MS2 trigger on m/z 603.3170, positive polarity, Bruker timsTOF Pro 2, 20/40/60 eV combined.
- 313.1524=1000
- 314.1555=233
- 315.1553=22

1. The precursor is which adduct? [2M+Na]+
2. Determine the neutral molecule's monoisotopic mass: 290.1630
3. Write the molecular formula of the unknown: C16H22N2O3
4. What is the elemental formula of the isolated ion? C32H44N4NaO6+
5. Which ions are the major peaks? 313.1524 C16H22N2NaO3+
